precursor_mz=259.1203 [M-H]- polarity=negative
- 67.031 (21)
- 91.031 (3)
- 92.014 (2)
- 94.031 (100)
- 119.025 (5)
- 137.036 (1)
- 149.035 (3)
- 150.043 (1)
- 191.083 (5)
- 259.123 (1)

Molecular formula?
C13H16N4O2
Annotated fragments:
191.083 C10H11N2O2-, 119.025 C6H3N2O-, 94.031 C5H4NO-, 91.031 C5H3N2-, 67.031 C3H3N2-
Suggested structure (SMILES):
CC(CNC(=O)c1cccnc1O)Cn1cccn1
Which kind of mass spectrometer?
Bruker timsTOF Pro 2
Energy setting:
40 eV
CCS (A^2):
160.2
